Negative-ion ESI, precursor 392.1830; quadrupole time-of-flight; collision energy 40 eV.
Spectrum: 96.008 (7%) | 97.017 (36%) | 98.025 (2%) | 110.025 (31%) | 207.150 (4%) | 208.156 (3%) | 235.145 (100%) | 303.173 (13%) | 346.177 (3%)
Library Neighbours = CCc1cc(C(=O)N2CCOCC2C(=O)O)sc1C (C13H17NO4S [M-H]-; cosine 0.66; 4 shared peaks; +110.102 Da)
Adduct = [M+HCOO]-
Neutral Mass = 347.1845
Formula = C18H25N3O4
Fragments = 235.145 C13H19N2O2-, 110.025 C5H4NO2-, 97.017 C4H3NO2-
Smiles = NC(=O)c1ccc(C(=O)NCC2(O)CN(CC3CCC4CC4C3)C2)o1
